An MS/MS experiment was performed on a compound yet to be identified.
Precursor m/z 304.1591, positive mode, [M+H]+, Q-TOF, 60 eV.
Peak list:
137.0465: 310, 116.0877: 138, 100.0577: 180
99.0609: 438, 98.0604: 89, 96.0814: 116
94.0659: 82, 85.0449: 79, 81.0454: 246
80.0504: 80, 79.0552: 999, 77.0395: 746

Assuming [M+H]+, subtracting the adduct gives 304.1591 - 1.0073 = 303.1518 Da for the neutral.
Even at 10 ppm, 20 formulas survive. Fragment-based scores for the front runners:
C14H23ClFN3O +1.5 ppm, 100%
C13H23FN3O2P +2.1 ppm, 100%
C12H19F2N5O2 +3.8 ppm, 100%
C15H18FN5O +7.5 ppm, 100%
Candidates C12H19F2N5O2 and C15H18FN5O share identical fragment coverage; final call C12H19F2N5O2 (+3.8 ppm, RDBE 5).
Reading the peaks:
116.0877 C6H11FN+, loss of C6H9FN4O2
100.0577 C5H7FN+, loss of C7H13FN4O2
99.0609 C6H8F+, loss of C6H12FN5O2
98.0604 C5H8NO+, loss of C7H12F2N4O
96.0814 C6H10N+, loss of C6H10F2N4O2
85.0449 C5H6F+, loss of C7H14FN5O2
The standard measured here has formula C12H19F2N5O2 and structure N1(C(=O)NCc2nnc(COC)[nH]2)CCC(F)(F)C(C)C1.
